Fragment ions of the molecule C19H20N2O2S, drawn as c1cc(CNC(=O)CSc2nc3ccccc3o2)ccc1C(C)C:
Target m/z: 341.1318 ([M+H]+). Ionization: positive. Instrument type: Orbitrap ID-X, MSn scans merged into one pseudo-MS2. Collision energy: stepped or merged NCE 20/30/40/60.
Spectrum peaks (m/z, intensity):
  133.1009[999] "C10H13+"
  105.0697[504] "C8H9+"
  117.0697[233] "C9H9+"
  91.0541[217] "C7H7+"
  192.0113[133] "C9H6NO2S+"
  115.0541[102] "C9H7+"
  164.0164[97] "C8H6NOS+"
  77.0384[95] "C6H5+"
  118.0775[93] "C9H10+"
  79.0541[84] "C6H7+"
  341.1312[70] "C19H21N2O2S+"
  103.0541[62] "C8H7+"
  95.0490[59]
  65.0385[51]
  51.0229[49]
  131.0853[44] "C10H11+"
  55.0541[26]
  93.0696[24] "C7H9+"
